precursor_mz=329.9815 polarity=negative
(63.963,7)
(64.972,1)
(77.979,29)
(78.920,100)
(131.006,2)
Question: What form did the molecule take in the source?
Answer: [M-H]-
Question: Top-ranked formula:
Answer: C12H14BrNO3S
Question: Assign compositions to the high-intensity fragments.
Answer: 78.920 Br-; 77.979 CH2O2S-; 63.963 O2S-
Question: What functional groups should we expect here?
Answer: methoxy; sulfonamide; benzene ring; aryl bromide; alkyne
Question: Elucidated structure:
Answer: C#CC(C)NS(=O)(=O)Cc1cc(OC)ccc1Br
Question: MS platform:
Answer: Bruker timsTOF Pro 2
Question: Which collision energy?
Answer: 60 eV
Question: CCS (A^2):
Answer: 160.9
